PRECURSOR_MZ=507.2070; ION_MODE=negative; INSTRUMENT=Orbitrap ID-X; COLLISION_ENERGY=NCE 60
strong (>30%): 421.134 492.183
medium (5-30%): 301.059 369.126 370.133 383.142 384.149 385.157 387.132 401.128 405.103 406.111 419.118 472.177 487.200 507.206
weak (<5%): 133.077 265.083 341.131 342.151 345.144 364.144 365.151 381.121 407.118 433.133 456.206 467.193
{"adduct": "[M-H]-", "neutral_mass": "508.2165", "precursor_ion": "C24H30ClF2N6O2-", "fragments": "492.183 C23H27ClF2N6O2-; 487.200 C24H29ClFN6O2-; 472.177 C23H26ClFN6O2-", "neutral_losses": "CH3 (a methyl radical) to 492.183; FH (hydrogen fluoride) to 487.200", "formula": "C24H31ClF2N6O2", "rdbe": "11", "class": "Organoheterocyclic compounds > Benzimidazoles", "groups": "alcohol; aniline nitrogen; benzene ring; piperidine; imidazole; pyrimidine; aryl chloride", "smiles": "CC1CN(c2ncc(Cl)c(Nc3ccc4c(c3)n(CCC(C)(C)O)c(=O)n4C)n2)CC(C)C1(F)F"}
